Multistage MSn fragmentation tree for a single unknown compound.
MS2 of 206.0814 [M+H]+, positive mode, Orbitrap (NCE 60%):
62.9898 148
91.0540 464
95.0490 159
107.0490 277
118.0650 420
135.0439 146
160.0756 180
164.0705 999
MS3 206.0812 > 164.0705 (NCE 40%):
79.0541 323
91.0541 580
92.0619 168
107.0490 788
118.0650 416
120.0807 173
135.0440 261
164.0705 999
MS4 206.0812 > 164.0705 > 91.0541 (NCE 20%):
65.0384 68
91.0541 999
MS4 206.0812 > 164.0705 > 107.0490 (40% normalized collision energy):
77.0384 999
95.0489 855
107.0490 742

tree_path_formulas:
C11H12NO3+ -(C2H2O)-> C9H10NO2+ -(C2H3NO2)-> C7H7+
C11H12NO3+ -(C2H2O)-> C9H10NO2+ -(C2H3NO)-> C7H7O+
1. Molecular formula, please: C11H11NO3
2. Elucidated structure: CN1C(=O)CCc2cc(C(=O)O)ccc21
